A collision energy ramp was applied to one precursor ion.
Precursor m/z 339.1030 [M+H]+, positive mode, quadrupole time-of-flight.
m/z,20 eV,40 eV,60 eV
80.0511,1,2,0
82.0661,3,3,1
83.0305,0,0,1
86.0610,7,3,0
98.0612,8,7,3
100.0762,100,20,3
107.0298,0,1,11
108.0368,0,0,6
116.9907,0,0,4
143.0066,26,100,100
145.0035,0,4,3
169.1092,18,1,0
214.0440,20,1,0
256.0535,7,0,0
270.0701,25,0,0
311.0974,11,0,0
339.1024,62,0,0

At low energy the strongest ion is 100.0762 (C5H10NO+), but at high energy 143.0066 (C7H5ClF+) outgrows it.
Q: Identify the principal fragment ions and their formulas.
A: 270.0701 C13H14ClFNO2+; 214.0440 C10H10ClFNO+; 143.0066 C7H5ClF+; 107.0298 C7H4F+; 100.0762 C5H10NO+
Q: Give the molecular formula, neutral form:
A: C15H16ClFN4O2
Q: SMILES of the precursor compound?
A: O=C(Cc1c(F)cccc1Cl)N1CCOC(Cn2ccnn2)C1
